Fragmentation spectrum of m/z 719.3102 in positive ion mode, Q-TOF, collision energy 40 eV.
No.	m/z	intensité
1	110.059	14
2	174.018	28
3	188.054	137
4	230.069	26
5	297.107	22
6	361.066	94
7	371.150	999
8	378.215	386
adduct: [2M+Na]+
neutral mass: 348.1598
formula: C17H21FN4O3
smiles: CC(NC(=O)NC1CC(O)C1(C)C)c1nc(-c2cccc(F)c2)no1
